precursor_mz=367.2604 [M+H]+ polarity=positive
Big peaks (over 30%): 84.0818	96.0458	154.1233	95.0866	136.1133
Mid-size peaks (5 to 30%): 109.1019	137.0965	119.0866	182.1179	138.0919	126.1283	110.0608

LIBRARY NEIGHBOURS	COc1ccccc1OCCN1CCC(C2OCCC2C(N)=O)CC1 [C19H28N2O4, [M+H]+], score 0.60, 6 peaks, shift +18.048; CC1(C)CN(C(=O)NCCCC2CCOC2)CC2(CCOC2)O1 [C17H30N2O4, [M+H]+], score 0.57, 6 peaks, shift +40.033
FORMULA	C20H34N2O4
FRAGMENTS	154.1233 C9H16NO+; 96.0458 C5H6NO+; 84.0818 C5H10N+
SMILES	C(C(C)C)C1CC(C(=O)N2CCC(OCC3CCCO3)CC2)CC(=O)N1
NAME	6-(2-methylpropyl)-4-{4-[(oxolan-2-yl)methoxy]piperidine-1-carbonyl}piperidin-2-one
INSTRUMENT	Bruker timsTOF Pro 2
COLLISION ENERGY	60 eV
CCS	189.3
